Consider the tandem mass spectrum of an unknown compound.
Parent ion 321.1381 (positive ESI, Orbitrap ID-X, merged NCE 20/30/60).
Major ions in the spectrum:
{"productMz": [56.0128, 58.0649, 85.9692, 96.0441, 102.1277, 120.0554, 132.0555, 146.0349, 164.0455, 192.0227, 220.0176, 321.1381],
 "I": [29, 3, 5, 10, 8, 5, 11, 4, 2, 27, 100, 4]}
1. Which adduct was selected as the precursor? [M+H]+
2. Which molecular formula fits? C15H20N4O2S
3. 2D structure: CC(C)N(C(=O)CSc1nc(=O)n2ccccc2n1)C(C)C
